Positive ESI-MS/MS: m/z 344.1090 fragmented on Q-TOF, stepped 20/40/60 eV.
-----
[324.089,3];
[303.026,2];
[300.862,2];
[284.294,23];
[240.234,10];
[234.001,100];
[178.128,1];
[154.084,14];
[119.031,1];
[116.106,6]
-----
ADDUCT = [M+H]+
FORMULA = C16H22ClNO3S
PRECURSOR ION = C16H23ClNO3S+
RDBE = 6
SMILES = C1(CN(C)S(=O)(=O)c2cc(Cl)ccc2OCC2CCC2)CC1
